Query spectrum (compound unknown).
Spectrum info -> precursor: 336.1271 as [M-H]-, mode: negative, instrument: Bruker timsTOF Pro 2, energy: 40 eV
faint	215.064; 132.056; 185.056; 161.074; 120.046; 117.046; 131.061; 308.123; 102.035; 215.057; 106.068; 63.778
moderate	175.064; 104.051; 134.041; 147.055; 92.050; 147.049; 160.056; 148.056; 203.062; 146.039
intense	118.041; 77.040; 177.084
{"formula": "C18H16FN5O", "smiles": "O=C(Cn1nnc2ccccc21)NCCc1c[nH]c2ccc(F)cc12"}
